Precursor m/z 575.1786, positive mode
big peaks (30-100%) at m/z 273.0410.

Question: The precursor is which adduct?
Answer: [M+H]+
Question: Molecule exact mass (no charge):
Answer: 574.1707
Question: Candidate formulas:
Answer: C27H26ClF3N6O3 (+1.1 ppm), C26H36Cl2F4O3S (+2.6 ppm), C30H30F4N2OS2 (-3.9 ppm); 376 CHNOPSFCl formulas within 5 ppm
Question: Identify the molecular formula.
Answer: C27H26ClF3N6O3
Question: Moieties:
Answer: ester; primary amine; benzene ring; pyrazole; pyrimidine; trifluoromethyl; aryl chloride
Question: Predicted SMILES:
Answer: CCOC(=O)C(N)Cc1ccc(-c2cc(OC(c3ccc(Cl)cc3-n3ccc(C)n3)C(F)(F)F)nc(N)n2)cc1
Question: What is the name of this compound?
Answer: Telotristat ethyl
Question: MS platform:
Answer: Orbitrap ID-X
Question: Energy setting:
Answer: 30% (normalized)
